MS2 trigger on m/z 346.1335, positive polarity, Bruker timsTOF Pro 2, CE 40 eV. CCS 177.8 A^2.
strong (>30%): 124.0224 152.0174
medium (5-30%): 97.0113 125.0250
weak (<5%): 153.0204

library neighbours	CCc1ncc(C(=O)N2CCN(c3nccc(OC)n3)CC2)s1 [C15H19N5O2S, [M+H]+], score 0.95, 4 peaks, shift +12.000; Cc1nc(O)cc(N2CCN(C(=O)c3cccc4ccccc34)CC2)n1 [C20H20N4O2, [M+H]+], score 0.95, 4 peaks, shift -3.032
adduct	[M+H]+
neutral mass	345.1259
candidate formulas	C16H19N5O2S (+0.8 ppm), C11H14F3N9O (-3.2 ppm), C17H20N3O3P (+5.8 ppm); 65 CHNOPSFCl formulas within 10 ppm
formula	C16H19N5O2S
fragments	152.0174 C7H6NOS+, 124.0224 C6H6NS+
groups	amide, methoxy, piperazine, thiazole, pyrimidine
smiles	COc1ccnc(N2CCN(C(=O)c3cnc(C4CC4)s3)CC2)n1
